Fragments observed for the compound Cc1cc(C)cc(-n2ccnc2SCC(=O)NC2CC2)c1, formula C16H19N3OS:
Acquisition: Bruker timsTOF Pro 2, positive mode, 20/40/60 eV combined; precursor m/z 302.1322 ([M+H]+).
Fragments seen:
(245.075; 100) [C13H13N2OS+]
(158.097; 60)
(302.133; 37) [C16H20N3OS+]
(145.089; 23)
(203.064; 22) [C11H11N2S+]
(143.074; 16)
(144.081; 15)
(130.066; 15)
(131.086; 13)
(217.080; 11) [C12H13N2S+]
(183.093; 7)
(91.055; 7) [C7H7+]
(247.072; 6)
(184.099; 6)
(116.063; 6)
(115.055; 5)
(141.071; 3)
(169.077; 3) [C11H9N2+]
(129.071; 3)
(202.056; 3) [C11H10N2S+]
